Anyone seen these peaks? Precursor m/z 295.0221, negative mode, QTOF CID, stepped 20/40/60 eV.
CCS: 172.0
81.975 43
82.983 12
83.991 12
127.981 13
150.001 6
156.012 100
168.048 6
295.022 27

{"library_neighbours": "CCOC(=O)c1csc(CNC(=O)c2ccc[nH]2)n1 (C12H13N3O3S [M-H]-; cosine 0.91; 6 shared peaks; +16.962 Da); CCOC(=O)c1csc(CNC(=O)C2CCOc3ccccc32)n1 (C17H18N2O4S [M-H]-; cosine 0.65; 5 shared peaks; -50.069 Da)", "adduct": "[M-H]-", "neutral_mass": "296.0289", "formula": "C12H12N2O3S2", "fragments": "156.012 C6H6NO2S-; 127.981 C4H2NO2S-; 81.975 C3NS-", "groups": "ester, amide, thiophene, thiazole", "smiles": "CCOC(=O)c1csc(CNC(=O)c2ccsc2)n1"}
